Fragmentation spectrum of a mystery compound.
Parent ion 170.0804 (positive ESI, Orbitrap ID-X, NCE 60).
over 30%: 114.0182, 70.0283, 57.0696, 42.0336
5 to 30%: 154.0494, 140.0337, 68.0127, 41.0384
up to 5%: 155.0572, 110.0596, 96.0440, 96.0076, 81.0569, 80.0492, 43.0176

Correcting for [M+H]+, the parent compound comes out at 170.0804 - 1.0073 = 169.0731 Da.
Note: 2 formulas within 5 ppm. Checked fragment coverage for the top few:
C6H13F2NS -3.3 ppm, 61%
C8H11NO3 -4.6 ppm, 100%
m/z 70.0283 cannot arise from C6H13F2NS, but from C8H11NO3 it is readily C3H4NO+.
Looks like C8H11NO3 is the answer: fragments fit, -4.6 ppm, RDBE 4.
The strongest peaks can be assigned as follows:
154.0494 C7H8NO3+, loss of CH4
140.0337 C6H6NO3+, loss of C2H6
114.0182 C4H4NO3+, loss of butene (C4H8)
70.0283 C3H4NO+, loss of C5H8O2
68.0127 C3H2NO+, loss of C5H10O2
57.0696 C4H9+, loss of C4H3NO3; butyl cation
42.0336 C2H4N+, loss of C6H8O3
41.0384 C3H5+, loss of C5H7NO3
Suggested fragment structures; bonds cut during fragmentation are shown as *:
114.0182 *c1ncc(C(=O)O)o1
70.0283 *c1cnc(*)o1
68.0127 *c1cnc(*)o1
57.0696 *C(C)(C)C
The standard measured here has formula C8H11NO3 and structure CC(C)(C)c1ncc(C(=O)O)o1.
